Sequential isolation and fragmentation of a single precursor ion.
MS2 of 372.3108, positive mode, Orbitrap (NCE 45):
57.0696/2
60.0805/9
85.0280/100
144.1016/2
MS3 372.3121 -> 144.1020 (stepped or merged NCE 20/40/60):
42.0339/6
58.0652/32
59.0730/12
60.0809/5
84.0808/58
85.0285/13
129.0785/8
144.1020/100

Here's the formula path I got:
C21H42NO4+ -(C14H28O2)-> C7H14NO2+
ADDUCT: [M]+
FORMULA: C21H42NO4+
CLASS: Quaternary ammonium salts
NP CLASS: Fatty acids; Fatty esters
SMILES: CCCCCCCCCCCCCC(=O)OC(CC(=O)O)C[N+](C)(C)C
NAME: Tetradecanoylcarnitine
REPORTED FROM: Homo sapiens
